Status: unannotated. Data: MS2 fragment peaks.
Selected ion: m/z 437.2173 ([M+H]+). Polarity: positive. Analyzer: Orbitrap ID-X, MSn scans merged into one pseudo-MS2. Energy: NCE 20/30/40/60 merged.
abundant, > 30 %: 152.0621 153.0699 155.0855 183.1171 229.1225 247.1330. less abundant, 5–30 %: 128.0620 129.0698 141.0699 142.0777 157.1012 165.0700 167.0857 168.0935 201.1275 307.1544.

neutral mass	436.2097
precursor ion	C23H33O8+
fragments	307.1544 C17H23O5+; 247.1330 C15H19O3+; 229.1225 C15H17O2+
formula	C23H32O8
rdbe	8
class	Terpene lactones
np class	Terpenoids; Sesquiterpenoids
groups	ester; lactone
smiles	C=C1C(=O)OC2CC(COC(=O)C(C)C)=C(C(C)CCCOC(C)=O)C(OC(C)=O)C12
